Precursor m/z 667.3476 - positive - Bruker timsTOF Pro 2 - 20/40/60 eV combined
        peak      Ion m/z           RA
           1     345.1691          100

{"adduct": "[2M+Na]+", "formula": "C19H22N4O", "fragments": "345.1691 C19H22N4NaO+"}
